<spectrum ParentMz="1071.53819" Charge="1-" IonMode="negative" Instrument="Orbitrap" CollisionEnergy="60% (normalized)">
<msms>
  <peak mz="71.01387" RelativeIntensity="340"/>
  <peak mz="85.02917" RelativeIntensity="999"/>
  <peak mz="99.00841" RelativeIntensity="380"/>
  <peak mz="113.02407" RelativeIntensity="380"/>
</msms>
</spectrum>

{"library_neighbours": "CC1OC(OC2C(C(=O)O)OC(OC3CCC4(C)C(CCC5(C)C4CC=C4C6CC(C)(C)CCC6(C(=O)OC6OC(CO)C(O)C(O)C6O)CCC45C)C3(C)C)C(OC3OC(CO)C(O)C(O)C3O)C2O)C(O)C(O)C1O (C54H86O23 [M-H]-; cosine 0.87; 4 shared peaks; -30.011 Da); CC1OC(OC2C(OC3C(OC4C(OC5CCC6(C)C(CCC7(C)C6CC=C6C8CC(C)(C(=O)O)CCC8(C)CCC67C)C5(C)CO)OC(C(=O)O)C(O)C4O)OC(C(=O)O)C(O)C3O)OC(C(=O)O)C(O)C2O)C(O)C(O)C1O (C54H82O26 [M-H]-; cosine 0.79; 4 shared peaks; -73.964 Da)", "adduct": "[M-H]-", "formula": "C53H84O22", "precursor_ion": "C53H83O22-", "class": "Terpene glycosides", "smiles": "CC1OC(OC2C(O)COC(OC3C(OC4CCC5(C)C(CCC6(C)C5CC=C5C7CC(C)(C)CCC7(C(=O)OC7OC(CO)C(O)C(O)C7O)CCC56C)C4(C)C)OC(C(=O)O)C(O)C3O)C2O)C(O)C(O)C1O"}
